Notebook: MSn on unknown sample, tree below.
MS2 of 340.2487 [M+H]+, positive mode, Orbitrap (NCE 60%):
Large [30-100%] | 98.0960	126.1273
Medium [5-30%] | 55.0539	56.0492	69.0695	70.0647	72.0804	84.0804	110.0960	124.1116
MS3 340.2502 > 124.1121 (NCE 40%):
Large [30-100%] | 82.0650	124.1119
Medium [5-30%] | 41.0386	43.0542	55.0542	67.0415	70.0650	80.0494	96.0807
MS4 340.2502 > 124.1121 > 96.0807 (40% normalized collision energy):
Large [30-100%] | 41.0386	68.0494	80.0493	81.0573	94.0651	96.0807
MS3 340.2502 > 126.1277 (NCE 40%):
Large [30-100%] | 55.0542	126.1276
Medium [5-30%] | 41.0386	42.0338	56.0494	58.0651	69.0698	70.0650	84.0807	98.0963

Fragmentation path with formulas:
C20H30N5+ -(C12H16N4)-> C8H14N+ -(C2H4)-> C6H10N+
C20H30N5+ -(C12H14N4)-> C8H16N+
Q: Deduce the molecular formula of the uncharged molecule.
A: C20H29N5
Q: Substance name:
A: 4-[2-(5-PHENYL-4H-1,2,4-TRIAZOL-3-YL)PYRROLIDIN-1-YL]-1-PROPYLPIPERIDINE
Q: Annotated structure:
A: CCCN1CCC(N2CCCC2c2nc(-c3ccccc3)n[nH]2)CC1
